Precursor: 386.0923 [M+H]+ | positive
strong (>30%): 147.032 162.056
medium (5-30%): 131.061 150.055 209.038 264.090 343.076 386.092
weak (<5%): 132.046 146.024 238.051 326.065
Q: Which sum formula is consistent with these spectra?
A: C17H15N5O4S
Q: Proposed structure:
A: COc1cc(C#N)ccc1OCc1nnnn1-c1ccc(S(C)(=O)=O)cc1
Q: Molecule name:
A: 4-{[1-(4-methanesulfonylphenyl)-1H-1,2,3,4-tetrazol-5-yl]methoxy}-3-methoxybenzonitrile
Q: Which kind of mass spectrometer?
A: Bruker timsTOF Pro 2
Q: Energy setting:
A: 20 eV
Q: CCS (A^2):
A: 199.3
